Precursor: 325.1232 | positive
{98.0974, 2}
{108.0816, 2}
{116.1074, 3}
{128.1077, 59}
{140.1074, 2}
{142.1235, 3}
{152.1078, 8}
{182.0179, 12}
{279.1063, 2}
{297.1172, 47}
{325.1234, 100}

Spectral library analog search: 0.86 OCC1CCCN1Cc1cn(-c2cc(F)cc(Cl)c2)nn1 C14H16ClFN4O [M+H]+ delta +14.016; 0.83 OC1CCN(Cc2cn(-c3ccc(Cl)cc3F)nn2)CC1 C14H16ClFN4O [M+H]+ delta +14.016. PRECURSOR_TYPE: [M+H]+. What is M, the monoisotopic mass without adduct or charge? 324.1153. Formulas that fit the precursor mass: C18H19F3S (-0.1 ppm), C7H20Cl2F2N8 (+1.0 ppm), C15H18ClFN4O (+1.9 ppm), C15H21ClN4S (-5.0 ppm); 57 CHNOPSFCl formulas within 10 ppm. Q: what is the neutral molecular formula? C15H18ClFN4O. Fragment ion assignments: 128.1077 C7H14NO+. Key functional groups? alcohol, tertiary amine, benzene ring, piperidine, aryl fluoride, aryl chloride. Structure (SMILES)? OCC1CCN(Cc2cn(-c3ccc(F)c(Cl)c3)nn2)CC1. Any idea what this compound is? (1-{[1-(3-chloro-4-fluorophenyl)-1H-1,2,3-triazol-4-yl]methyl}piperidin-4-yl)methanol. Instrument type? Bruker timsTOF Pro 2. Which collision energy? 20 eV. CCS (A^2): 179.8.
